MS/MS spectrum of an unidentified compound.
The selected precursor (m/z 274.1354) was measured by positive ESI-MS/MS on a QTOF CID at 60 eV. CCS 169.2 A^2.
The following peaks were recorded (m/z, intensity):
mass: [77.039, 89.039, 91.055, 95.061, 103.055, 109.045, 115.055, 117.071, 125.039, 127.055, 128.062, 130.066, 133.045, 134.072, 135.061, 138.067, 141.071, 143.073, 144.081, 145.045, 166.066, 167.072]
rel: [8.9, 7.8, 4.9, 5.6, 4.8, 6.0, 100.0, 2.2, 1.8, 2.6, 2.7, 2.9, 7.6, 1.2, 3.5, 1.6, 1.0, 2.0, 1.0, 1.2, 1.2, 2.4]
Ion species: [M+H]+. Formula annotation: C15H16FN3O. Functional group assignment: amide; benzene ring; pyrazole. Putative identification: N-(3,5-dimethyl-1H-pyrazol-4-yl)-2-fluoro-2-phenylcyclopropane-1-carboxamide. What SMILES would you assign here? c1(NC(=O)C2CC2(F)c2ccccc2)c(C)n[nH]c1C.
